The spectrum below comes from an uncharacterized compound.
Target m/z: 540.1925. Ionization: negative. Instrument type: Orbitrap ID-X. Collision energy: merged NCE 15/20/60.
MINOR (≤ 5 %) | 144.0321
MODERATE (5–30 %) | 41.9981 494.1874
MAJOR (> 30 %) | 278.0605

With [M+HCOO]- as the ion type, we get M = 540.1925 - 44.9982 = 495.1943.
Elemental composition C25H29N5O4S (+0.5 ppm, RDBE 14), picked from 142 formulas within 5 ppm.
Formulas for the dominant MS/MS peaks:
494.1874 C25H28N5O4S-, loss of formic acid from the adduct (CH2O2)
278.0605 C12H12N3O3S-, loss of C14H18N2O3
41.9981 CNO-, loss of C25H30N4O5S; cyanate
Explained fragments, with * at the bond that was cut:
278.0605 *c1nnc(-c2ccc(S(=O)(=O)N3CCCC3)cc2)o1
Compound: c1cc(-c2nnc(C(=O)NCCCN3CCCc4ccccc43)o2)ccc1S(=O)(=O)N1CCCC1; Formula: C25H29N5O4S
